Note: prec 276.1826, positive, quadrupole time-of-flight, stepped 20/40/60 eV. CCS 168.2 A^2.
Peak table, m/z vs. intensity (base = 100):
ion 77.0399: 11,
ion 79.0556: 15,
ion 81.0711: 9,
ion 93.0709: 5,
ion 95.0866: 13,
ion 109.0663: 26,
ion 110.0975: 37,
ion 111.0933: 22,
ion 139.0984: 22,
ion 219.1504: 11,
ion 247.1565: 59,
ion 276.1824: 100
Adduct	[M+H]+
Formula	C14H21N5O
Smiles	O=C(C1NCC12CCCC2)N1CCCn2nncc2C1
